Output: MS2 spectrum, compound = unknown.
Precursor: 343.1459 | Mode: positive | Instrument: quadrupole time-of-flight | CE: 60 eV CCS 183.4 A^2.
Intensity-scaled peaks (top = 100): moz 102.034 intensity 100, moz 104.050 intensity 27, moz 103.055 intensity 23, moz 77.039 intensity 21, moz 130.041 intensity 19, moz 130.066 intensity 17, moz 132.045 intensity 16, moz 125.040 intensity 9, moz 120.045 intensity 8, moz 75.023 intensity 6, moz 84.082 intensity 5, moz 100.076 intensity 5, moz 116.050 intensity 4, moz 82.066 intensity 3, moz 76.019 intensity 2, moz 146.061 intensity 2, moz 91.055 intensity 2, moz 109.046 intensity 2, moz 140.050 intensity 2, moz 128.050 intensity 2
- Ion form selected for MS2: [M+H]+
- Composition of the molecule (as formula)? C19H19FN2O3
- Proposed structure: N#Cc1ccc(OCC(O)CN2CCOc3c(F)cccc3C2)cc1
